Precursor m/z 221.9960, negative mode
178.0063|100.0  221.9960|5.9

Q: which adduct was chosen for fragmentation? [M-H]-. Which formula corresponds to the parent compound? C10H6ClNO3. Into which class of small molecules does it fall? Quinoline carboxylic acids. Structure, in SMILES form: c12cc(Cl)ccc1c(=O)cc(C(=O)O)[nH]2. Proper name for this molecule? 7-Chlorokynurenic acid. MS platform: Orbitrap ID-X. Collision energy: NCE 20.
